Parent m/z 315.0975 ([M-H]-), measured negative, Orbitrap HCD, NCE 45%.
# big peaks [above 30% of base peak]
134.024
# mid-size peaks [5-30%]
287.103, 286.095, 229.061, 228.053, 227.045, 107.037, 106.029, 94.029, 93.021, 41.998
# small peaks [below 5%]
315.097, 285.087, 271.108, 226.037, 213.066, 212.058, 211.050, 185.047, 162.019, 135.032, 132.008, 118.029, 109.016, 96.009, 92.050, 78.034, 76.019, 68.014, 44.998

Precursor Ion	C16H15N2O5-
Diagnostic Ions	41.998 = cyanate
Formula	C16H16N2O5
Rdbe	10
Groups	amide; methoxy; benzene ring; pyridine
Smiles	COCCOc1cc(C(=O)Nc2ccc3c(c2)OCO3)ccn1
